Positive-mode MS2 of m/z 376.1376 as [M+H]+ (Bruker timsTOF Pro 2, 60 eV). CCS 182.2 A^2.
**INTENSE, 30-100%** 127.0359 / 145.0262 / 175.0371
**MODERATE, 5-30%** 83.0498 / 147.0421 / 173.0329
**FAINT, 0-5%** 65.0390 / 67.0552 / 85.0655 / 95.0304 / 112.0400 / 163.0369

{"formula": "C17H20F3NO5", "name": "3-[N-(oxan-4-yl)-2-[3-(trifluoromethyl)phenoxy]acetamido]propanoic acid", "smiles": "O=C(O)CCN(C(=O)COc1cccc(C(F)(F)F)c1)C1CCOCC1"}
